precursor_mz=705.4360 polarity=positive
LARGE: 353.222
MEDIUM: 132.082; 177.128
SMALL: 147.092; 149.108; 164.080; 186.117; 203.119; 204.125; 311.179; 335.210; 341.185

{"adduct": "[2M+H]+", "formula": "C22H28N2O2", "fragments": "353.222 C22H29N2O2+, 203.119 C12H15N2O+, 177.128 C12H17O+, 132.082 C9H10N+", "smiles": "Cc1ccc(C(C)C)c(OC(C)C(=O)Nc2cccc3c2CNCC3)c1", "instrument": "Bruker timsTOF Pro 2", "collision_energy": "stepped 20/40/60 eV", "ccs": "276.4"}
